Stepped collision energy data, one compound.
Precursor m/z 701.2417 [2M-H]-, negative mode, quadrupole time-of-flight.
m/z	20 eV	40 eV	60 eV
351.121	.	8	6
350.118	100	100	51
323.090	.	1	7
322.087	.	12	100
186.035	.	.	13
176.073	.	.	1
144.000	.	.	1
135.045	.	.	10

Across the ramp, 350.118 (C16H20N3O4S-) is the base peak at the low end and 322.087 (C14H16N3O4S-) at the high end.
formula: C16H21N3O4S
smiles: CCn1cc(S(=O)(=O)N2CCOC(c3cccc(O)c3)C2)nc1C
